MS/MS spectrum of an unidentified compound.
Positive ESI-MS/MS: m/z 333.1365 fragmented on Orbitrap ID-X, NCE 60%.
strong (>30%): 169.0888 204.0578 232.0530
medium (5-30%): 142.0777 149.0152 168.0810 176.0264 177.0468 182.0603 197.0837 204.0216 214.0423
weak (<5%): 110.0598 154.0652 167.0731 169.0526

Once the [M+H]+ adduct is accounted for, M = 333.1365 - 1.0073 = 332.1292 Da.
30 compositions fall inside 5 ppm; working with C18H21ClN2O2 (+0.2 ppm; RDBE 9).
Observed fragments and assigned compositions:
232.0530 C13H11ClNO+, loss of C5H11NO
214.0423 C13H9ClN+, loss of C5H13NO2
204.0578 C12H11ClN+, loss of C6H11NO2
204.0216 C11H7ClNO+, loss of C7H15NO
176.0264 C10H7ClN+, loss of C8H15NO2
169.0888 C12H11N+, loss of C6H11ClNO2
168.0810 C12H10N+, loss of C6H12ClNO2
Fragment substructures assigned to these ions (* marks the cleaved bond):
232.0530 *C(=O)c1cc(-c2ccc(Cl)cc2)cn1CC
204.0578 *c1cc(-c2ccc(Cl)cc2)cn1CC
204.0216 *C(=O)c1cc(-c2ccc(Cl)cc2)cn1*
176.0264 *c1cc(-c2ccc(Cl)cc2)cn1*
Hit: 4-(4-CHLOROPHENYL)-1-ETHYL-N-[(OXOLAN-2-YL)METHYL]-1H-PYRROLE-2-CARBOXAMIDE, C18H21ClN2O2, c1(Cl)ccc(-c2cc(C(=O)NCC3CCCO3)n(CC)c2)cc1
